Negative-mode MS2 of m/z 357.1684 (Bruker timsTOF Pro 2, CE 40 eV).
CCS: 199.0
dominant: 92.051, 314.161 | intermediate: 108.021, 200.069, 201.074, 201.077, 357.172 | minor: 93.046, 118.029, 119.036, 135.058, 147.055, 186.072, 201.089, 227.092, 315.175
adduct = [M-H]-
fragments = 314.161 C16H20N5O2-, 227.092 C12H11N4O-, 201.077 C10H9N4O-, 108.021 C4H2N3O-, 92.051 C6H6N-
formula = C17H22N6O3
groups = amide; tertiary amine; urea; benzene ring; morpholine; pyrazole
smiles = NC(=O)Nc1ccc(C(=O)Nc2cnn(CCN3CCOCC3)c2)cc1
